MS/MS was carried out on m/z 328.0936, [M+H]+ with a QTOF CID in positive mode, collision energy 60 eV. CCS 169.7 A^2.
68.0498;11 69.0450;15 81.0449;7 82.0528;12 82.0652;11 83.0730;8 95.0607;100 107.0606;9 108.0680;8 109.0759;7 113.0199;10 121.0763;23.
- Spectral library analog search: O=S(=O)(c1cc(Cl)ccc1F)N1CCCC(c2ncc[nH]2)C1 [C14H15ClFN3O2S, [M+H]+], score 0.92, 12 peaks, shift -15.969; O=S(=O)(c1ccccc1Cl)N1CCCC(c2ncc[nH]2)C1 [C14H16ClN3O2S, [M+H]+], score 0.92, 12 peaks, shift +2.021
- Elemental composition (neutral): C14H15F2N3O2S
- State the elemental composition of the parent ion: C14H16F2N3O2S+
- Report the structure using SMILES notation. O=S(=O)(c1cc(F)cc(F)c1)N1CCCC(c2ncc[nH]2)C1
